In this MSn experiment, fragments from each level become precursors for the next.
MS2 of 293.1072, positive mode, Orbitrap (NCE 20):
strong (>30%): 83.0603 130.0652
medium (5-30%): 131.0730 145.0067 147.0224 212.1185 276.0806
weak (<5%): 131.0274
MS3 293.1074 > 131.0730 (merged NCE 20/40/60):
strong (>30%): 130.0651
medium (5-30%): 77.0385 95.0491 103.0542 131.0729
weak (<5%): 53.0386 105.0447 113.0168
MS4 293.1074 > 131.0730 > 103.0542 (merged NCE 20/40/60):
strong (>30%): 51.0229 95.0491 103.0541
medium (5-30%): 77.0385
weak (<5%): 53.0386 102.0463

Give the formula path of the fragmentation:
C13H17N4O2S+ -(C4H8N3O2S)-> C9H9N+ -(CH2N)-> C8H7+
adduct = [M+H]+
formula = C13H16N4O2S
smiles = Cn1cnc(S(=O)(=O)NC2Cc3ccccc3C2N)c1
